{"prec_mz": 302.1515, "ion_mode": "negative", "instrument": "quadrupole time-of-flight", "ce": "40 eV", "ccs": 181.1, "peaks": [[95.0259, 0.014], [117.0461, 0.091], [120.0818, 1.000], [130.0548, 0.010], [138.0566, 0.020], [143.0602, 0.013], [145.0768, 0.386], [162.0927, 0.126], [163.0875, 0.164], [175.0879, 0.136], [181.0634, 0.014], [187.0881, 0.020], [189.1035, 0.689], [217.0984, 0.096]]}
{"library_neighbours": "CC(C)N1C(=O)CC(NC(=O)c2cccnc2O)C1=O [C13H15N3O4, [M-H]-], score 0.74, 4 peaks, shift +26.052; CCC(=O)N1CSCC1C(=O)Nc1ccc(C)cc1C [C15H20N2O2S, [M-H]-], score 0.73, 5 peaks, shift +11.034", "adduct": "[M-H]-", "candidate_formulas": "C16H21N3O3 (+1.6 ppm), C10H22N7O2P (+5.0 ppm), C16H21F4N (-7.4 ppm); 20 CHNOPSFCl formulas within 10 ppm", "formula": "C16H21N3O3", "groups": "amide; imide; pyridine", "smiles": "n1cc(C(=O)NC2CC(=O)N(C(C)C)C2=O)ccc1C(C)C"}
